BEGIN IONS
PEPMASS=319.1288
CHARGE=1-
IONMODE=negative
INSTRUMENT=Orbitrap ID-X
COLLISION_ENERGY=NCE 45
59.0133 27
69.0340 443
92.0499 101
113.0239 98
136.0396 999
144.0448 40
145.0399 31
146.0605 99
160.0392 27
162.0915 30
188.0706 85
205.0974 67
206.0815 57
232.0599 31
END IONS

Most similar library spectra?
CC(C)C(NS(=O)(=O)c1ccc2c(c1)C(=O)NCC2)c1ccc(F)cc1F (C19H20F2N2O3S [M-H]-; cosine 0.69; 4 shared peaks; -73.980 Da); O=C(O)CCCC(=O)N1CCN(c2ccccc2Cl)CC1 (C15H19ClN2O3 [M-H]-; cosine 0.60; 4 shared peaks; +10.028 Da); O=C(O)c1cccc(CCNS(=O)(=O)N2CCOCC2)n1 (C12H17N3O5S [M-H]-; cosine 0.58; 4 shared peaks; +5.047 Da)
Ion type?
[M-H]-
Possible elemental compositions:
C10H21N6O4P (-0.4 ppm), C11H20F4N2O4 (+0.5 ppm), C16H20N2O5 (-3.6 ppm), C12H16F4N6 (-3.7 ppm); 23 CHNOPSFCl formulas within 5 ppm
What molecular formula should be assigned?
C16H20N2O5
Can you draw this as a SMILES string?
C(CCC(=O)Nc1ccccc1C(=O)N1CCOCC1)C(=O)O
